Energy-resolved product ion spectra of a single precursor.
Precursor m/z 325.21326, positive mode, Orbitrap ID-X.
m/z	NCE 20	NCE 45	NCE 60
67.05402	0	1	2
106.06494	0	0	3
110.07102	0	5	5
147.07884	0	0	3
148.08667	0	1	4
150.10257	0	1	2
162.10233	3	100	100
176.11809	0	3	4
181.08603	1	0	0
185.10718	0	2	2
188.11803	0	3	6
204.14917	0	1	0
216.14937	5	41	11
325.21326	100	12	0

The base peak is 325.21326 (C18H25N6+) when the collision energy is low and 162.10233 (C9H12N3+) when it is high.
{"adduct": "[M+H]+", "fragments": "216.14937 C13H18N3+; 162.10233 C9H12N3+", "formula": "C18H24N6", "smiles": "Cc1cc(NC2CCN(c3ncnc4c3CCCC4)CC2)ncn1"}
